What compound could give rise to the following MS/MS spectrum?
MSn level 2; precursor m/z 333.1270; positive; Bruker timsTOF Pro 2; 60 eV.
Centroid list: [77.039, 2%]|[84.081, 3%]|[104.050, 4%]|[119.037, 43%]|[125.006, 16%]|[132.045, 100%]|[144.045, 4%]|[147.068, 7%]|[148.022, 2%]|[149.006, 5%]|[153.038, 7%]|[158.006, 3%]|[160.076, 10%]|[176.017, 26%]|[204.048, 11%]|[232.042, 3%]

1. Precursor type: [M+H]+
2. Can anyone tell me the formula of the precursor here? C17H21N2O3S+
3. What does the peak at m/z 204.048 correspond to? C11H10NOS+
4. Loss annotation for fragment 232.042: C5H11NO
5. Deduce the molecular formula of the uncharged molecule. C17H20N2O3S
6. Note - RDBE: 9
7. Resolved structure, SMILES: CCOc1ccc(-c2nc(C(=O)N3CCCC(O)C3)cs2)cc1
